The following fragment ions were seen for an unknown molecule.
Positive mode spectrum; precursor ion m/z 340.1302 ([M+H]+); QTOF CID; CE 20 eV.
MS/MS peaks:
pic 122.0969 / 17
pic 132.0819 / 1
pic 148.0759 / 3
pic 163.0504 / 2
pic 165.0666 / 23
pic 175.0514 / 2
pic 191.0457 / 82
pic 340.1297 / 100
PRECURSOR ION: C18H18N3O4+
FRAGMENTS: 191.0457 C9H7N2O3+, 165.0666 C8H9N2O2+, 122.0969 C8H12N+
FORMULA: C18H17N3O4
RDBE: 12
GROUPS: amide, benzene ring
SMILES: CCc1ccccc1NC(=O)C(=O)Nc1ccc2c(c1)oc(=O)n2C
